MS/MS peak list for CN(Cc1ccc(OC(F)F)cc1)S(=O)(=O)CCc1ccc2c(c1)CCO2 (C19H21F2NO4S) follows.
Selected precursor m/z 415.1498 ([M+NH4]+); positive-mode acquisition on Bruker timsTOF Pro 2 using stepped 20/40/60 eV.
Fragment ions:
INTENSE [> 30 %] at m/z 157.046 [C8H7F2O+], 239.110, 288.096.
MODERATE [5–30 %] at m/z 107.051, 120.078, 254.128, 294.151.
CCS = 271.1
